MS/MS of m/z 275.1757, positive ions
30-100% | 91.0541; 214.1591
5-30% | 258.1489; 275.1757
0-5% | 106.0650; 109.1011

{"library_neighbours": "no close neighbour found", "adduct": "[M+H]+", "neutral_mass": "274.1681", "formula": "C16H22N2O2", "fragments": "258.1489 C16H20NO2+, 214.1591 C15H20N+, 91.0541 C7H7+", "diagnostic_ions": "91.0541 = benzyl/tropylium", "smiles": "NC12CCCC(NC(=O)OCc3ccccc3)(CC1)C2", "name": "Benzyl (5-aminobicyclo[3.2.1]octan-1-yl)carbamate", "instrument": "Orbitrap ID-X", "collision_energy": "20% (normalized)"}
